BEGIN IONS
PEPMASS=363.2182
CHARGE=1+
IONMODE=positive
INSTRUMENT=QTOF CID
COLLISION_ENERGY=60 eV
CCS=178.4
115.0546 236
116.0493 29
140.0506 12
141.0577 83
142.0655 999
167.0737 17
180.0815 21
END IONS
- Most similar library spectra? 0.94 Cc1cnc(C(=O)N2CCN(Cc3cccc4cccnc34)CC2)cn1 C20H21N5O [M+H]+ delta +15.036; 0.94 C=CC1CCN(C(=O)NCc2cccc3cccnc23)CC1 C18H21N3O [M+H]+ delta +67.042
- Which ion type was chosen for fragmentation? [M+H]+
- State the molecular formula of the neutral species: C22H26N4O
- Formula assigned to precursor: C22H27N4O+
- Which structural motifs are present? tertiary amine, benzene ring, pyridine, pyrrolidine
- Enter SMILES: CN(C)Cc1cc(OC2CCN(Cc3cccc4cnccc34)C2)ccn1
